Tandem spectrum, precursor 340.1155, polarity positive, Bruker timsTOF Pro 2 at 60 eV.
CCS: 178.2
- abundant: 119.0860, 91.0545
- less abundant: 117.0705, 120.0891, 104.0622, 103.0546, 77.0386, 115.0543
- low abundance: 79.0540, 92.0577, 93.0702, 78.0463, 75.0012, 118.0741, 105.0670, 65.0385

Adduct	[M+H]+
Neutral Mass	339.1075
Precursor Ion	C15H22N3O2S2+
Fragments	119.0860 C9H11+, 117.0705 C9H9+, 104.0622 C8H8+, 103.0546 C8H7+, 93.0702 C7H9+, 91.0545 C7H7+, 77.0386 C6H5+
Diagnostic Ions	91.0545 = benzyl/tropylium; 77.0386 = phenyl
Formula	C15H21N3O2S2
Rdbe	7
Groups	aniline nitrogen, benzene ring
Smiles	Cc1cccc(C)c1CS(=O)(=O)c1nnc(NCC(C)C)s1
